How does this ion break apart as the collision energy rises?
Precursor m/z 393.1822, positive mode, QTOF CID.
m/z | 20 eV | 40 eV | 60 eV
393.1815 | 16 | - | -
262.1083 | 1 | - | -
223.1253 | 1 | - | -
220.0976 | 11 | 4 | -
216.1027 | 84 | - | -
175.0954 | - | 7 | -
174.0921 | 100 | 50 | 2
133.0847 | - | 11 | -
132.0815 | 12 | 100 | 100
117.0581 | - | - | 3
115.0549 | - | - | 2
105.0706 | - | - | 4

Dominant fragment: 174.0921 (C11H12NO+) at low energy, 132.0815 (C9H10N+) at high energy.
Q: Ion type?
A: [M+H]+
Q: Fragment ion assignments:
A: 220.0976 C12H14NO3+, 216.1027 C13H14NO2+, 174.0921 C11H12NO+, 132.0815 C9H10N+
Q: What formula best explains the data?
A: C23H24N2O4
Q: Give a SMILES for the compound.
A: CC(=O)N1CCc2ccccc2C1CC(=O)N1CCc2c(cccc2C(=O)O)C1
